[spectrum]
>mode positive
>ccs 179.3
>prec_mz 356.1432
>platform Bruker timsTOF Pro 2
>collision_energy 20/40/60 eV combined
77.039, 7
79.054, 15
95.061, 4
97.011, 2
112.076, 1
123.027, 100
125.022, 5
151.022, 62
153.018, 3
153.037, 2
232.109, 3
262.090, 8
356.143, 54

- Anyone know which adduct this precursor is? [M+H]+
- Formulas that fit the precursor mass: C19H21N3O2S (+1.3 ppm), C13H23ClF5NO2 (+6.1 ppm), C11H20ClF2N7O2 (+6.8 ppm), C8H18F5N7O3 (-9.0 ppm); 72 CHNOPSFCl formulas within 10 ppm
- Best-fit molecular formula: C19H21N3O2S
- Assign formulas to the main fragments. 262.090 C14H16NO2S+; 151.022 C8H7OS+; 123.027 C7H7S+; 79.054 C6H7+; 77.039 C6H5+
- Identify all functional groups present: amide; pyridine; piperidine; thiophene
- Output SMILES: O=C(Nc1ccccn1)C1CCN(C(=O)c2sccc2C2CC2)CC1
